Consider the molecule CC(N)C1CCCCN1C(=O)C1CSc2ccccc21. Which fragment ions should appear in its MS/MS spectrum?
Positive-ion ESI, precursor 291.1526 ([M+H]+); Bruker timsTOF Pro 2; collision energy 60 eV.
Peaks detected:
strong (>30%): 91.0545 [C7H7+] 135.0266 [C8H7S+]
medium (5-30%): 112.1125 [C7H14N+] 84.0810 [C5H10N+] 95.0859 [C7H11+] 67.0545 [C5H7+]
weak (<5%): 137.0236 82.0650 [C5H8N+] 93.0702 [C7H9+] 70.0655 [C4H8N+] 65.0390 [C5H5+] 77.0391 [C6H5+] 96.0811 [C6H10N+] 97.0892 [C6H11N+] 134.0189 [C8H6S+]
Ion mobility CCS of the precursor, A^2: 166.6
